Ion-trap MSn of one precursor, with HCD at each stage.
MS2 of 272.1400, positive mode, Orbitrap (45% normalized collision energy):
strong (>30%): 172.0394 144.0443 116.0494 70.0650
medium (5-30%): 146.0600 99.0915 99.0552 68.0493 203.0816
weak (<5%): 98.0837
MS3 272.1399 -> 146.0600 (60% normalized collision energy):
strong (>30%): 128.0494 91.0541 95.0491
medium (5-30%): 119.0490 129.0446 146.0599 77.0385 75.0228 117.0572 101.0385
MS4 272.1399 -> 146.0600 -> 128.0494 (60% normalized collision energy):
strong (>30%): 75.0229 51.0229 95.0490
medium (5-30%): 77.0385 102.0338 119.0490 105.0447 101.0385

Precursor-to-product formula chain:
C15H18N3O2+ -(C6H10N2O)-> C9H8NO+ -(H2O)-> C9H6N+
Adduct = [M+H]+
Formula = C15H17N3O2
Smiles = CN(C(=O)c1cc(=O)[nH]c2ccccc12)C1CCNC1
